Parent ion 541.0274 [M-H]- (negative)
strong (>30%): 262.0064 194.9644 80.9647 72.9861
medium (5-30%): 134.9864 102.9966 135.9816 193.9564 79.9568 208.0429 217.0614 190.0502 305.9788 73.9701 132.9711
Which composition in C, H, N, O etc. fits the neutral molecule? C18H18N6O8S3. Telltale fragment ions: 79.9568 = SO3 radical anion. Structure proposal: C1SC2C(NC(=O)C(O)c3ccccc3)C(=O)N2C(C(=O)O)=C1CSc1nnnn1CS(=O)(=O)O. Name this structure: Cefonicid. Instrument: Orbitrap ID-X. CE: NCE 30.
